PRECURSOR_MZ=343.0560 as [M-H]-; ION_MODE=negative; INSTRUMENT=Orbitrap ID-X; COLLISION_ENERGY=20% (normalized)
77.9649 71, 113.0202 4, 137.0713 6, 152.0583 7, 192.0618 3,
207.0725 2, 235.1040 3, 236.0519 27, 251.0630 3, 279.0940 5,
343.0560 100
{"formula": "C14H14F2N2O4S", "fragments": "279.0940 C14H13F2N2O2-, 251.0630 C12H9F2N2O2-, 236.0519 C12H8F2NO2-, 152.0583 C7H8N2O2-, 137.0713 C7H9N2O-, 113.0202 C6H3F2-, 77.9649 NO2S-", "neutral_losses": "O2S (sulfur dioxide) to 279.0940", "smiles": "CCN1C=C(C(=O)OCc2cc(F)cc(F)c2)C(C)=NS1(=O)=O", "name": "3,5-DIFLUOROBENZYL 2-ETHYL-5-METHYL-2H-1,2,6-THIADIAZINE-4-CARBOXYLATE 1,1-DIOXIDE"}
